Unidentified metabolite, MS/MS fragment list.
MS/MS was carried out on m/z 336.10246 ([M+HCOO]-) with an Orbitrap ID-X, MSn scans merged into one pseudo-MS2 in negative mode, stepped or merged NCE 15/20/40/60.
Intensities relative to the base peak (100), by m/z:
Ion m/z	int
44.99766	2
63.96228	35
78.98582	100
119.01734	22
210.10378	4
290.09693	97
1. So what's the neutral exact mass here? 291.1041
2. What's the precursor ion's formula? C15H18N3O4S-
3. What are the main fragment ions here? 290.09693 C14H16N3O2S-, 78.98582 CH3O2S-, 63.96228 O2S-
4. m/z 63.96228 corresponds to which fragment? O2S-
5. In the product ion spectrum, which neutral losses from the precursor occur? CH2O2 (formic acid from the adduct) to 290.09693
6. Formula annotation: C14H17N3O2S
7. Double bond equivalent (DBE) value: 8
8. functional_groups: sulfone, benzene ring, pyrimidine
9. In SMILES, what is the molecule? Cc1ccc2ncnc(NCC3(S(C)(=O)=O)CC3)c2c1
